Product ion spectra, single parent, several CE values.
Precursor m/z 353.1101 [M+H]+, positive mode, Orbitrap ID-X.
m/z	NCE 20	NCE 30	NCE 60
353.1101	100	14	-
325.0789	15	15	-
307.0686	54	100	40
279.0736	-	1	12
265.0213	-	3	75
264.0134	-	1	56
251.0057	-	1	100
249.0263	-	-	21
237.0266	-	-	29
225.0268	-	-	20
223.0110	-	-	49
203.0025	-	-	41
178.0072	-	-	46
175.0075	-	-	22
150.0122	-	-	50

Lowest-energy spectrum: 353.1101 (C15H21N4O2S2+) on top. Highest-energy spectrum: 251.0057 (C9H7N4OS2+) on top.
Determine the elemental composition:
C15H20N4O2S2
Proposed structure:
C(CCC)N1CNc2c(C(=O)OCC)sc3nc(SC)nc1c23
